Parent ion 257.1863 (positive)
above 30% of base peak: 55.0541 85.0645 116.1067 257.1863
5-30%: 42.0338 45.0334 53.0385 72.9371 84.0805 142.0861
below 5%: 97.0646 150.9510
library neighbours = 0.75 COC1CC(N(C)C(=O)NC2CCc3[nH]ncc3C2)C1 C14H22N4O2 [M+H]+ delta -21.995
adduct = [M+H]+
neutral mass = 256.1787
candidate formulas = C13H24N2O3 (+1.3 ppm)
formula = C13H24N2O3
smiles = O=C(NCC1CCCOC1)N(C)C1CC(OC)C1
instrument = Orbitrap ID-X, MSn scans merged into one pseudo-MS2
collision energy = merged NCE 20/30/40/60
